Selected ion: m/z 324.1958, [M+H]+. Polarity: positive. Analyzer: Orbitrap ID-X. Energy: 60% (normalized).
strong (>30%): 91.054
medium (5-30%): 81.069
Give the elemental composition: C21H25NO2
Diagnostic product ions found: 91.054 = benzyl/tropylium
Structural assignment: O=C(O)C1CCC(N(Cc2ccccc2)Cc2ccccc2)CC1
